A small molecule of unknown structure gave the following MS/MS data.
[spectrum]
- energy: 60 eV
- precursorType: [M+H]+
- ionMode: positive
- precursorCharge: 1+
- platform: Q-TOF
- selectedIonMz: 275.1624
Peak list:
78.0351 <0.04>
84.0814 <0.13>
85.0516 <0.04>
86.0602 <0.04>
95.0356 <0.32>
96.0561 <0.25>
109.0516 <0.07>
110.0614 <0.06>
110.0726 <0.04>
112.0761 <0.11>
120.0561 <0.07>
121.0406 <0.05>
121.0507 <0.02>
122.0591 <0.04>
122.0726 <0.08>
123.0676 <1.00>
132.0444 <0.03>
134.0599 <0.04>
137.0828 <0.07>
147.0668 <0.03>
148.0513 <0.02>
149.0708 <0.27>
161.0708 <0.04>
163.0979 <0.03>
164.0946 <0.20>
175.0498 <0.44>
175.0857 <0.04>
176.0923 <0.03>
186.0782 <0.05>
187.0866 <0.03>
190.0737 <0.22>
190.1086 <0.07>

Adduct [M+H]+ -> M = 275.1624 - 1.0073 = 274.1551 Da
14 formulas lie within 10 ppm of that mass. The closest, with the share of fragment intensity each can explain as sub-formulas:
C10H19FN6O2 -0.8 ppm, 72%
C11H23N4O2P -2.7 ppm, 72%
C13H18N6O +3.3 ppm, 100%
C12H23ClN4O -3.3 ppm, 70%
Taking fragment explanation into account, C13H18N6O ranks highest (+3.3 ppm; RDBE 8).
Subformula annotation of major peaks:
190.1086 C9H12N5+, loss of C4H7NO
190.0737 C8H8N5O+, loss of C5H11N
164.0946 C7H10N5+, loss of C6H9NO
112.0761 C6H10NO+, loss of C7H9N5
84.0814 C5H10N+, loss of C8H9N5O; tetrahydropyridinium (piperidine type)
Substructures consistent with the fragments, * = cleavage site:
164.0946 *Nc1cc(CC)nc2ncnn12
112.0761 *C1CCN(C)C(=O)C1
Solution: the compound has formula C13H18N6O and SMILES CCc1cc(NC2CCN(C)C(=O)C2)n2ncnc2n1.
